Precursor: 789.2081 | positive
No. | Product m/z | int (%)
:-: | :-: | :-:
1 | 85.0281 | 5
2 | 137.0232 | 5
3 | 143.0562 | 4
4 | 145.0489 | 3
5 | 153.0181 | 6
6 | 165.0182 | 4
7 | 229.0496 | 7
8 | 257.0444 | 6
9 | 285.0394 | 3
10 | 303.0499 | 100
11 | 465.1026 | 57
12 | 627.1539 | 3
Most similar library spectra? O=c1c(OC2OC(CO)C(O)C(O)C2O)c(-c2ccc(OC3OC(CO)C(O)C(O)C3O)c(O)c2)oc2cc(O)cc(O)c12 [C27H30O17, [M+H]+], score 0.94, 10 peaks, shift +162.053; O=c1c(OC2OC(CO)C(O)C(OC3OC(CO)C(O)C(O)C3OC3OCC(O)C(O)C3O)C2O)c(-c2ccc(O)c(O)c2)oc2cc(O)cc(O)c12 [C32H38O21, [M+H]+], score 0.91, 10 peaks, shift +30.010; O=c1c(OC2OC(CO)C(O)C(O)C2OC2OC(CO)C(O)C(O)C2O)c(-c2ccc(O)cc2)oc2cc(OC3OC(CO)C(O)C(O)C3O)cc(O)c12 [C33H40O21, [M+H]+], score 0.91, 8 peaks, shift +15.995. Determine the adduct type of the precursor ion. [M+H]+. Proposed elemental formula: C33H40O22. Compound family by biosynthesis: Shikimates and Phenylpropanoids > Flavonoids. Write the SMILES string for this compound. O=c1c(OC2OC(CO)C(O)C(O)C2O)c(-c2ccc(O)c(O)c2)oc2cc(OC3OC(COC4OC(CO)C(O)C(O)C4O)C(O)C(O)C3O)cc(O)c12. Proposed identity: Quercetin 3-O-beta-D-glucose-7-O-beta-D-gentiobioside. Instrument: Orbitrap ID-X, MSn scans merged into one pseudo-MS2. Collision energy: merged NCE 15/20/40/60.
